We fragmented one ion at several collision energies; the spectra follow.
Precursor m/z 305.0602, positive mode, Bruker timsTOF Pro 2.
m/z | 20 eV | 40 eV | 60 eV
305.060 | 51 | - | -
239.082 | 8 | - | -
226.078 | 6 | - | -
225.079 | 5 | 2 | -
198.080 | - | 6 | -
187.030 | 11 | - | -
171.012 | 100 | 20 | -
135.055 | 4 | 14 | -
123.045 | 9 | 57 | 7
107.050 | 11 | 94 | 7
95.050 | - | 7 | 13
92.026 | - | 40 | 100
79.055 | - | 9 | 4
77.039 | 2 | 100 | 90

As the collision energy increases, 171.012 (C7H7O3S+) gives way to 92.026 (C6H4O+) as the dominant ion.
Adduct	[M+H]+
Formula	C14H12N2O4S
Smiles	COc1ccc(S(=O)(=O)Nc2noc3ccccc23)cc1
